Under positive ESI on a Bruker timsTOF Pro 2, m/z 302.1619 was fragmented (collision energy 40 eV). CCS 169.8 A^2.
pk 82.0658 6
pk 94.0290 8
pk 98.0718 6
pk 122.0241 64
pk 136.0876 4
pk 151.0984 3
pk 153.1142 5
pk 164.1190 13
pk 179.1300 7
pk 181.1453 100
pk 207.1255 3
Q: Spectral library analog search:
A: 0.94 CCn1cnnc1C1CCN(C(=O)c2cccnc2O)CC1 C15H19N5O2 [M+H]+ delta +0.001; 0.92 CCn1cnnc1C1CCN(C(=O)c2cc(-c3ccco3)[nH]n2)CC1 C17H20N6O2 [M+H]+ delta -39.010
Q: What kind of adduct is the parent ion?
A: [M+H]+
Q: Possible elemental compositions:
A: C7H21ClFN9O (+1.5 ppm), C15H19N5O2 (+2.5 ppm), C12H23ClF3N3 (+4.5 ppm); 22 CHNOPSFCl formulas within 10 ppm
Q: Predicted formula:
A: C15H19N5O2
Q: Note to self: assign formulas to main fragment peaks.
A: 181.1453 C9H17N4+; 179.1300 C9H15N4+; 164.1190 C9H14N3+; 153.1142 C7H13N4+; 122.0241 C6H4NO2+; 98.0718 C4H8N3+; 94.0290 C5H4NO+; 82.0658 C5H8N+
Q: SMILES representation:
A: O=C(c1ccc(O)nc1)N1CCC(c2nncn2CC)CC1
